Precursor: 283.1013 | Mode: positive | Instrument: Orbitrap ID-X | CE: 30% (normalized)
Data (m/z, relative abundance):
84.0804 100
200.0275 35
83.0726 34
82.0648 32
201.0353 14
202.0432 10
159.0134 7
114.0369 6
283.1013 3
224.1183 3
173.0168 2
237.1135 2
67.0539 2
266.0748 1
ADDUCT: [M+H]+
CANDIDATE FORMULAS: C15H14N4S (+0.4 ppm), C14H16ClFN2O (+1.8 ppm), C12H15FN4OS (-3.7 ppm), C6H14F4N4O4 (-3.9 ppm); 16 CHNOPSFCl formulas within 5 ppm
FORMULA: C15H14N4S
FRAGMENTS: 202.0432 C10H8N3S+; 201.0353 C10H7N3S+; 200.0275 C10H6N3S+; 159.0134 C9H5NS+; 84.0804 C5H10N+; 83.0726 C5H9N+; 82.0648 C5H8N+
GROUPS: nitrile, benzene ring, thiazole
SMILES: N#Cc1ccc(-c2csc(NN=C3CCCC3)n2)cc1
NAME: Remodelin
